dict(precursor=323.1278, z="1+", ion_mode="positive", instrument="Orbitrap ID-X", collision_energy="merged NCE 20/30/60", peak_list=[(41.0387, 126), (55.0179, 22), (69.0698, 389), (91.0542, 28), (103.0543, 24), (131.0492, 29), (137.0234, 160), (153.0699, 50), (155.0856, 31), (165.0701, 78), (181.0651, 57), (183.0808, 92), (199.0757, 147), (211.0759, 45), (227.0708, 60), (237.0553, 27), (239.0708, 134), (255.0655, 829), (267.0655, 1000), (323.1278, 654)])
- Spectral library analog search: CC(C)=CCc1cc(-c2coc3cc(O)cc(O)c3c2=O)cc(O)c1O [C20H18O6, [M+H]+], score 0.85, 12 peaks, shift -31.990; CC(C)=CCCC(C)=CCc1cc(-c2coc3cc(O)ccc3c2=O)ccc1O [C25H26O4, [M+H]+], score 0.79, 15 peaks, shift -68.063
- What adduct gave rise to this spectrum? [M+H]+
- Neutral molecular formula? C20H18O4
- Any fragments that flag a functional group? 91.0542 = benzyl/tropylium, 69.0698 = prenyl cation
- What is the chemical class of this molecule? Isoflavonoids / Isoflav-2-enes
- Assigned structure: CC(C)=CCc1cc(-c2coc3cc(O)ccc3c2=O)ccc1O
- Can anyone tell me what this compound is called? Neobavaisoflavone
- Most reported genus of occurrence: Cullen
